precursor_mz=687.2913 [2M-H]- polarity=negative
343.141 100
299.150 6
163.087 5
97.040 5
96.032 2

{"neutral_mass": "344.1485", "formula": "C17H20N4O4", "precursor_ion": "C34H39N8O8-", "smiles": "C1(NC(=O)c2ccc(C(=O)O)c(C)n2)(c2noc(CC)n2)CCCC1", "instrument": "Bruker timsTOF Pro 2", "collision_energy": "20/40/60 eV combined", "ccs": "258.9"}
